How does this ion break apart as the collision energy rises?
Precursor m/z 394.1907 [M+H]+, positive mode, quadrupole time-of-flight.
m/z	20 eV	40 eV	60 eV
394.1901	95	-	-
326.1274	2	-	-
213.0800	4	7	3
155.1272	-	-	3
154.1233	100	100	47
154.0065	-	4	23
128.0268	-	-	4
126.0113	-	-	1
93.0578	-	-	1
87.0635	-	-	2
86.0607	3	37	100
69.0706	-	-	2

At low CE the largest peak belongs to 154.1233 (C9H16NO+); by high CE, 86.0607 (C4H8NO+) is largest.
Propose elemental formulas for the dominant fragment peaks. 154.1233 C9H16NO+, 154.0065 C7H5ClNO+, 86.0607 C4H8NO+. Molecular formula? C20H28ClN3O3. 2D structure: C1CCC1CN1CCOCC1C(=O)Nc1ccc(C(=O)NCCC)c(Cl)c1. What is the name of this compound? N-[3-chloro-4-(propylcarbamoyl)phenyl]-4-(cyclobutylmethyl)morpholine-3-carboxamide.
